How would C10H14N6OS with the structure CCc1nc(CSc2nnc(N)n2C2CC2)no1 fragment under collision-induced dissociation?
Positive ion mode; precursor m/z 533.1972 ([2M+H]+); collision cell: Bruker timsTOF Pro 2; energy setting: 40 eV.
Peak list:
110.036:3 157.055:8[C5H9N4S+] 160.065:2 267.102:100[C10H15N6OS+]
Collision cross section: 228.1
